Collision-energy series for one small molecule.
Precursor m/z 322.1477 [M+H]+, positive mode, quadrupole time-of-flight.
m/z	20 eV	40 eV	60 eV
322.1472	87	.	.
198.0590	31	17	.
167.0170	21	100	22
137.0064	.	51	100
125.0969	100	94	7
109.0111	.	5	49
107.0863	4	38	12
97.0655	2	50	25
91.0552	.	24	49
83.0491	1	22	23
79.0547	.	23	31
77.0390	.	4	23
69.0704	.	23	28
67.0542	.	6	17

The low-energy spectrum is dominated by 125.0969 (C8H13O+), the high-energy spectrum by 137.0064 (C7H5OS+).
Key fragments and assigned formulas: 198.0590 C9H12NO2S+; 167.0170 C8H7O2S+; 137.0064 C7H5OS+; 125.0969 C8H13O+; 109.0111 C6H5S+; 107.0863 C8H11+; 97.0655 C6H9O+; 91.0552 C7H7+
Predicted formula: C17H23NO3S
SMILES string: CN(C(=O)c1cc2c(s1)CCOC2)C1C2CCOC2C1(C)C
Putative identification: N-{7,7-dimethyl-2-oxabicyclo[3.2.0]heptan-6-yl}-N-methyl-4H,6H,7H-thieno[3,2-c]pyran-2-carboxamide
